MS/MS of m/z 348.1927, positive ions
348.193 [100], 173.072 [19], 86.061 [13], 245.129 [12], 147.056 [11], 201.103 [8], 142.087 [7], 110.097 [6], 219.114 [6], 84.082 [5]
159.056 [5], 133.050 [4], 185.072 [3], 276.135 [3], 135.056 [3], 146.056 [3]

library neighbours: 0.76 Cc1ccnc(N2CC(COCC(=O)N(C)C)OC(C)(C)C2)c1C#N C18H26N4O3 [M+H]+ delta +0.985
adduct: [M+H]+
candidate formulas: C11H22F5N7 (-0.8 ppm), C18H25N3O4 (+2.6 ppm), C15H29N3O4S (-7.1 ppm), C11H22FN9O3 (+7.1 ppm); 35 CHNOPSFCl formulas within 10 ppm
formula: C18H25N3O4
fragments: 245.129 C14H17N2O2+, 201.103 C12H13N2O+, 173.072 C10H9N2O+, 147.056 C8H7N2O+, 86.061 C4H8NO+
smiles: CN(C)C(=O)COCC1CN(c2nc3ccccc3o2)CC(C)(C)O1
instrument: Bruker timsTOF Pro 2
collision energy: stepped 20/40/60 eV
ccs: 178.4
